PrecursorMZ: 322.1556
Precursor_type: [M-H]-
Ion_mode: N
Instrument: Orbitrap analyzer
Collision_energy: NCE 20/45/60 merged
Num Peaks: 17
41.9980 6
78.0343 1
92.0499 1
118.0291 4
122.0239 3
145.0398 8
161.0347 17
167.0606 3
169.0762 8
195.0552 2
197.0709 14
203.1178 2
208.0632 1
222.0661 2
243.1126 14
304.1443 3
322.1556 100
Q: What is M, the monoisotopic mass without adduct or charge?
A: 323.1634
Q: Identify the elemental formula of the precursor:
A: C19H20N3O2-
Q: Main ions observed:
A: 243.1126 C14H15N2O2-; 197.0709 C12H9N2O-; 161.0347 C8H5N2O2-
Q: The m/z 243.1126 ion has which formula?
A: C14H15N2O2-
Q: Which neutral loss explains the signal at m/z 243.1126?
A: C5H5N
Q: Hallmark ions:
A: 41.9980 = cyanate
Q: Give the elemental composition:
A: C19H21N3O2
Q: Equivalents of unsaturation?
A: 11
Q: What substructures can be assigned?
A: amide, benzene ring, pyridine
Q: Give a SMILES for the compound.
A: O=C(Nc1ccccc1C(=O)NC1CCCCC1)c1ccncc1
